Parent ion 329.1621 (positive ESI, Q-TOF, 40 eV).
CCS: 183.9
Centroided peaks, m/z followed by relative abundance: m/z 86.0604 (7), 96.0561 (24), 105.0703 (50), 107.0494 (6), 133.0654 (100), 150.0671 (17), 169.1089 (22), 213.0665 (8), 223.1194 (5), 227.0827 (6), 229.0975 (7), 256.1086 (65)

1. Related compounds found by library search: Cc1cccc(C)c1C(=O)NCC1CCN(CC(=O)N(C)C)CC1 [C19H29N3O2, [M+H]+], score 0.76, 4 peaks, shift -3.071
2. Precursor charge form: [M+H]+
3. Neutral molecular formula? C17H20N4O3
4. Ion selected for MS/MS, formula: C17H21N4O3+
5. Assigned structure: CN(C)C(=O)Cn1cc(NC(=O)C2COc3ccccc3C2)cn1
